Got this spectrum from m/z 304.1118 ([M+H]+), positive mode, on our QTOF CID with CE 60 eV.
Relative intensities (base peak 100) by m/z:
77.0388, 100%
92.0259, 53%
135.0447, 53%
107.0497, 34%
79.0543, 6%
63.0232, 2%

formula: C15H17N3O2S
name: 1-(4-methoxybenzoyl)-4-(1,3-thiazol-2-yl)piperazine
smiles: COc1ccc(C(=O)N2CCN(c3nccs3)CC2)cc1
